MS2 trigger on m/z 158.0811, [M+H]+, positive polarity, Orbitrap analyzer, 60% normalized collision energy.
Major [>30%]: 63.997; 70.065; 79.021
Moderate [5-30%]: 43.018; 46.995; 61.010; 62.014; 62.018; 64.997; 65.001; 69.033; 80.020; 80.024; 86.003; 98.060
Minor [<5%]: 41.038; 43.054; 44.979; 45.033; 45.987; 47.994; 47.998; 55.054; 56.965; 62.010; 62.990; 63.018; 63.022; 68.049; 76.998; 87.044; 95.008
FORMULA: C7H11NO3
NAME: 1-acetylpyrrolidine-3-carboxylic acid
SMILES: O=C(C)N1CCC(C(=O)O)C1
